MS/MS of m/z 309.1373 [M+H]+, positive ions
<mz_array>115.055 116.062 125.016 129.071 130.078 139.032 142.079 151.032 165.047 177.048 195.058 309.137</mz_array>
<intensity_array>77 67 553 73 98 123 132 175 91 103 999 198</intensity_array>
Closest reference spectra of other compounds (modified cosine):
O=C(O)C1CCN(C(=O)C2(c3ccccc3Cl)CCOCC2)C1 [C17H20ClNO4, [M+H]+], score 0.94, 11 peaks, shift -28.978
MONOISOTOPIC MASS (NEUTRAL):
308.1292
Which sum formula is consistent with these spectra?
C16H21ClN2O2
Write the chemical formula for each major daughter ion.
195.058 C11H12ClO+, 151.032 C9H8Cl+, 142.079 C11H10+, 139.032 C8H8Cl+, 125.016 C7H6Cl+
What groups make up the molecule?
amide, secondary amine, benzene ring, piperazine, aryl chloride
Please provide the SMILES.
O=C(N1CCNCC1)C1(c2ccccc2Cl)CCOCC1
Which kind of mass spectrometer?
Bruker timsTOF Pro 2
CE:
20/40/60 eV combined
Collision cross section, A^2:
160.9
